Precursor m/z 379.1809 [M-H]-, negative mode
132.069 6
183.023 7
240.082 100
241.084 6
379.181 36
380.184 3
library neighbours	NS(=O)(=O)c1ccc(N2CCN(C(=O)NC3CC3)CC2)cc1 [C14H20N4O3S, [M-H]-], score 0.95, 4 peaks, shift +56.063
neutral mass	380.1882
formula	C18H28N4O3S
fragments	183.023 C7H7N2O2S-, 132.069 C8H8N2-
smiles	CC1(C)CCCC1NC(=O)N1CCN(c2ccc(S(N)(=O)=O)cc2)CC1
instrument	Bruker timsTOF Pro 2
collision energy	20/40/60 eV combined
ccs	212.8
